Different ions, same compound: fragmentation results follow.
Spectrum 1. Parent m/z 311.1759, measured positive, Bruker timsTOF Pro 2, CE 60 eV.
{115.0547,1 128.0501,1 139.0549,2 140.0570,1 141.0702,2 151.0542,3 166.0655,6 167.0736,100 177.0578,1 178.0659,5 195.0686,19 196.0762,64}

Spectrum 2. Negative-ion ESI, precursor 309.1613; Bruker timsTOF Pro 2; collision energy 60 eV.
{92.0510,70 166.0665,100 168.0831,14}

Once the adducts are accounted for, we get 310.1686 from 311.1759 as [M+H]+, 310.1686 from 309.1613 as [M-H]-.
State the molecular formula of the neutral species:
C19H22N2O2
Annotated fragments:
from the [M-H]- precursor, 168.0831 C12H10N-, 166.0665 C12H8N-, 92.0510 C6H6N-
Structure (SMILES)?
CC(NC(=O)c1ccccc1Nc1ccccc1)C1CCCO1
